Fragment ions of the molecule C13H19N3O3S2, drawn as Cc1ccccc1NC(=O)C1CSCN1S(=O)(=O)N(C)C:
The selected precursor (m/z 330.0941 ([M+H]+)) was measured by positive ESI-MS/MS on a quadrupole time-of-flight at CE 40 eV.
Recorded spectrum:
(86.006 146) (C3H4NS+)
(88.022 565) (C3H6NS+)
(91.055 367) (C7H7+)
(104.017 354) (C3H6NOS+)
(106.066 999) (C7H8N+)
(108.012 826) (C2H6NO2S+)
(118.065 201) (C8H8N+)
(120.081 580) (C8H10N+)
(134.061 320) (C8H8NO+)
(162.092 160) (C10H12NO+)
(175.087 187) (C10H11N2O+)
(195.027 82)
